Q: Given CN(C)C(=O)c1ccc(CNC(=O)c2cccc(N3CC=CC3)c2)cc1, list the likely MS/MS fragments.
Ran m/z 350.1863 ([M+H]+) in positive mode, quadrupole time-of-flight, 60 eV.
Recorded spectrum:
(77.0394, 65)(C6H5+) (79.0551, 35)(C6H7+) (89.0392, 88)(C7H5+) (90.0471, 285)(C7H6+) (91.0548, 311)(C7H7+) (103.0549, 81)(C8H7+) (105.0706, 133) (115.0548, 75)(C9H7+) (117.0708, 42) (118.0420, 258) (118.0663, 108)(C8H8N+) (131.0496, 61)(C9H7O+) (133.0890, 47)(C9H11N+) (134.0971, 999)(C9H12N+) (142.0659, 88)(C10H8N+) (143.0735, 101)(C10H9N+) (144.0813, 175)(C10H10N+) (161.0842, 37)(C10H11NO+) (187.0872, 54)(C11H11N2O+)
CCS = 178.8
